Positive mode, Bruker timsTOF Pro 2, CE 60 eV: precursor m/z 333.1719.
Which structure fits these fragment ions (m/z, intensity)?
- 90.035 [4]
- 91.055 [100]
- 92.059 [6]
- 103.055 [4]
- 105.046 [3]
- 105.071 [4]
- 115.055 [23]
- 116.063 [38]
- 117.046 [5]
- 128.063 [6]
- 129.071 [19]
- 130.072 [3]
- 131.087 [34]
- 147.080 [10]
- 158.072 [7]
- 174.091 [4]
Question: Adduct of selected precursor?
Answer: [M+H]+
Question: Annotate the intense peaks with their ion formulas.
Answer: 131.087 C10H11+; 129.071 C10H9+; 116.063 C9H8+; 115.055 C9H7+; 91.055 C7H7+
Question: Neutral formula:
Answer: C20H20N4O
Question: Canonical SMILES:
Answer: Cc1nc(-c2cccc(NC(=O)C3(c4ccccc4C)CC3)c2)n[nH]1
Question: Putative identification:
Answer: N-[3-(5-methyl-1H-1,2,4-triazol-3-yl)phenyl]-1-(2-methylphenyl)cyclopropane-1-carboxamide
